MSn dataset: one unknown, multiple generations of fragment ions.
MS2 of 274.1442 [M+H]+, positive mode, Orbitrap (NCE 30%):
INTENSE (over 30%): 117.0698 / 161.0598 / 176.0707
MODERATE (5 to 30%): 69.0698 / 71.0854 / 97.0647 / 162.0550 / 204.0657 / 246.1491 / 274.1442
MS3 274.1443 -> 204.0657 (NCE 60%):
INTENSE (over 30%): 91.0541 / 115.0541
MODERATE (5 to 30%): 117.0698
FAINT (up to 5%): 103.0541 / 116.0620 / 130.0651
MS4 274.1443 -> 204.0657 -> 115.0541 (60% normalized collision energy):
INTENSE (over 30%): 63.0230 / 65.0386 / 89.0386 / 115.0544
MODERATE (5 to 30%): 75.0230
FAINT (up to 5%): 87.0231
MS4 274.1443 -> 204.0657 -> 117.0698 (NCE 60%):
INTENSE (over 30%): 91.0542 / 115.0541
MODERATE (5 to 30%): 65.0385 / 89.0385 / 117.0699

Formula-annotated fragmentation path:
C16H20NO3+ -(C5H10)-> C11H10NO3+ -(C2H3NO3)-> C9H7+
C16H20NO3+ -(C5H10)-> C11H10NO3+ -(C2HNO3)-> C9H9+
Q: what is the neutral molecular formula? C16H19NO3. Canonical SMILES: CCC1(C(=O)N2CCc3c(cccc3C(=O)O)C2)CC1. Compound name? 2-(1-ethylcyclopropanecarbonyl)-1,2,3,4-tetrahydroisoquinoline-5-carboxylic acid.
